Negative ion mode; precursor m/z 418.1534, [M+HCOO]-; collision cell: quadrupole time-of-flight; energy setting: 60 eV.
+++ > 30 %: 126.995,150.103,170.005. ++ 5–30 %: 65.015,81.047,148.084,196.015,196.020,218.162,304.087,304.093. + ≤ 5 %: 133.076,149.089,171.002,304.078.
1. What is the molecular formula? C20H24ClN3O2
2. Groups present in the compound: amide; benzene ring; piperidine; pyrazole; aryl chloride
3. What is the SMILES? O=C(c1cc(Cl)ccc1OC1CCCC1)N1CCCC(c2ccn[nH]2)C1
